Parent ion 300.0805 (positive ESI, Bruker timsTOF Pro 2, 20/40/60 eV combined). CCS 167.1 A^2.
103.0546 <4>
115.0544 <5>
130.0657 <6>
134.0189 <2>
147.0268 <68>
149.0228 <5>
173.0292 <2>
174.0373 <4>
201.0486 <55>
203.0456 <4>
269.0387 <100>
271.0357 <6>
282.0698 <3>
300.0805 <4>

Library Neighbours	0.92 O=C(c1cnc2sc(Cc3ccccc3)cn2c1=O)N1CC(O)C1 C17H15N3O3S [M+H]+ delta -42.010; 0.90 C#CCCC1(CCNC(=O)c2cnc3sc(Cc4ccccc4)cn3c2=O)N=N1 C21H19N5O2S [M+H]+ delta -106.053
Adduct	[M+H]+
Neutral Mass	299.0728
Candidate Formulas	C7H15ClFN7OS (+0.3 ppm), C11H16ClF2NO4 (-1.2 ppm), C15H13N3O2S (+1.3 ppm), C9H19Cl2N5S (-2.0 ppm), C8H15F5NO3P (+7.5 ppm); 48 CHNOPSFCl formulas within 10 ppm
Formula	C15H13N3O2S
Fragments	269.0387 C14H9N2O2S+
Name	2-benzyl-N-methyl-5-oxo-5H-[1,3]thiazolo[3,2-a]pyrimidine-6-carboxamide
Smiles	CNC(=O)c1cnc2sc(Cc3ccccc3)cn2c1=O
